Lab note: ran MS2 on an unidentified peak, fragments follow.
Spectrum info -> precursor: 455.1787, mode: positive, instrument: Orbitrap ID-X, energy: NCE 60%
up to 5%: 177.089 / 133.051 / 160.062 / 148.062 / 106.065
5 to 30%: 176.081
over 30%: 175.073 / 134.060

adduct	[M+H]+
formula	C20H22N8O5
smiles	CN(Cc1cnc2nc(N)nc(N)c2n1)c1ccc(C(=O)NC(CCC(=O)O)C(=O)O)cc1
name	methotrexate
